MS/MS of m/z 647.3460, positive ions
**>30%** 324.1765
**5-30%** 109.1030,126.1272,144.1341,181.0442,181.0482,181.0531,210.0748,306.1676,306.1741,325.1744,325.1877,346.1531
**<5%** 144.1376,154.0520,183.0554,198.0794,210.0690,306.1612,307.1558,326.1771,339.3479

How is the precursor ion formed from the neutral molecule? [2M+H]+
Monoisotopic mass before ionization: 323.1697
Chemical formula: C18H23F2NO2
Can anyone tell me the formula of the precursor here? C36H47F4N2O4+
Proposed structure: O=C(NCC1(CO)CCCCC1)C1CC1c1c(F)cccc1F
Instrument: Bruker timsTOF Pro 2
CE: 20/40/60 eV combined
